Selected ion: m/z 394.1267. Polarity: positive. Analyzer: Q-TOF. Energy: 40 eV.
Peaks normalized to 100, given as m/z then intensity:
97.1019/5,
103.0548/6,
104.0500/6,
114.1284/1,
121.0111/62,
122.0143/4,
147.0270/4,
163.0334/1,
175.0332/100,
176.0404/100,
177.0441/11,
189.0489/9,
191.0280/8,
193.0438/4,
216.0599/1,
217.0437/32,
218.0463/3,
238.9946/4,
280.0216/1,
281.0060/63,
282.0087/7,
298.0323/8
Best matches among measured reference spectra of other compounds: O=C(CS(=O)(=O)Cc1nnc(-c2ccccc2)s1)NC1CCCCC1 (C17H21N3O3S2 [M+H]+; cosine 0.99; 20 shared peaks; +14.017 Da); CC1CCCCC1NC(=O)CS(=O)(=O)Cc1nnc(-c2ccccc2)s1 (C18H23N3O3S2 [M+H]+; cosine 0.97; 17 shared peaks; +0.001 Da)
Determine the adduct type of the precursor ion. [M+H]+
What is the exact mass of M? 393.1181
Which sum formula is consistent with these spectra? C18H23N3O3S2
Which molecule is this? N-(4-methylcyclohexyl)-2-[(5-phenyl-1,3,4-thiadiazol-2-yl)methanesulfonyl]acetamide
Structure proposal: C1(NC(=O)CS(=O)(=O)Cc2nnc(-c3ccccc3)s2)CCC(C)CC1
